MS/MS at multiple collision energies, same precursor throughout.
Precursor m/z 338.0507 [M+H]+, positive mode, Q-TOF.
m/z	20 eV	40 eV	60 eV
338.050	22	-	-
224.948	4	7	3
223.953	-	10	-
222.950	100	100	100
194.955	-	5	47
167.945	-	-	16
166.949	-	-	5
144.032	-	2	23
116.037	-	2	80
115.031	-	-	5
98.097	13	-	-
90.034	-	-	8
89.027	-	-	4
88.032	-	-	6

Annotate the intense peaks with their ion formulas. 222.950 C8H4BrN2O+; 194.955 C7H4BrN2+; 144.032 C8H4N2O+; 116.037 C7H4N2+; 98.097 C6H12N+. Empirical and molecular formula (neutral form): C14H16BrN3O2. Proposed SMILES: c12c(Br)cccn1ncc2C(=O)N1CCCC1(C)CO.
